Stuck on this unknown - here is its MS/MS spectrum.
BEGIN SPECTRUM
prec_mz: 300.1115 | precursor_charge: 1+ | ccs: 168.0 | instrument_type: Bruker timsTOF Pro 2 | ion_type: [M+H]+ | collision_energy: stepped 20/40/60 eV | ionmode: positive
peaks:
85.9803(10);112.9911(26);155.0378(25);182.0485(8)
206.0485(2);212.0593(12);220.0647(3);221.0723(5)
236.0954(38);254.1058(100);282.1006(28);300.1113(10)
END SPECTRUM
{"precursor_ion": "C13H19ClN3O3+", "fragments": "282.1006 C13H17ClN3O2+; 254.1058 C12H17ClN3O+; 236.0954 C12H15ClN3+; 220.0647 C11H11ClN3+; 212.0593 C9H11ClN3O+; 182.0485 C8H9ClN3+; 155.0378 C7H8ClN2+; 112.9911 C4H2ClN2+", "neutral_losses": "H2O (water) to 282.1006; CH2O2 (formic acid (or H2O + CO)) to 254.1058; C4H8O2 (C4H8O2) to 212.0593", "formula": "C13H18ClN3O3", "groups": "carboxylic acid; amide; pyrimidine; aryl chloride", "smiles": "CC(C)c1ncc(Cl)c(C(=O)NCC(C)(C)C(=O)O)n1"}
